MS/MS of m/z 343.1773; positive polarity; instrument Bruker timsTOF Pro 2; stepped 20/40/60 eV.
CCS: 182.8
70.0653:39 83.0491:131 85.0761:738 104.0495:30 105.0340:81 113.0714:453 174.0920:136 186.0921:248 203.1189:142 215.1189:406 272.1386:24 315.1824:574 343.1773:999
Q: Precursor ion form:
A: [M+H]+
Q: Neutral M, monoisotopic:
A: 342.1692
Q: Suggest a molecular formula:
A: C18H22N4O3
Q: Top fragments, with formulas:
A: 315.1824 C17H23N4O2+, 215.1189 C13H15N2O+, 186.0921 C12H12NO+, 113.0714 C5H9N2O+, 85.0761 C4H9N2+
Q: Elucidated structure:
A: Cc1oc(-c2ccccc2)nc1CCNC(=O)CN1CCNC(=O)C1
